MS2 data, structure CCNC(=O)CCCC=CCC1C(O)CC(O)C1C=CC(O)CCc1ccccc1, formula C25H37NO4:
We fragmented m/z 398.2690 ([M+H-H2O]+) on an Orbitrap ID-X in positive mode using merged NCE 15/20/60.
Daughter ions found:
big peaks (above 30% of base peak)	46.0651 [C2H8N+] 91.0540 [C7H7+] 117.0697 [C9H9+] 362.2481 [C25H32NO+]
mid-size peaks (5-30%)	105.0697 [C8H9+] 129.0698 [C10H9+] 131.0855 [C10H11+] 196.1698 [C12H22NO+]
